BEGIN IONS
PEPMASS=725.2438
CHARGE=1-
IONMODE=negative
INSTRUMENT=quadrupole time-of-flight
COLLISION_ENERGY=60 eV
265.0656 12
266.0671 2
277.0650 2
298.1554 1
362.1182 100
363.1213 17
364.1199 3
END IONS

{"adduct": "[2M-H]-", "formula": "C17H21N3O4S", "smiles": "C(=O)(c1cc2c(c(S(N)(=O)=O)c1)CCC2)N1CCN(C(=O)C2CC2)C1", "name": "6-(3-cyclopropanecarbonylimidazolidine-1-carbonyl)-2,3-dihydro-1H-indene-4-sulfonamide"}
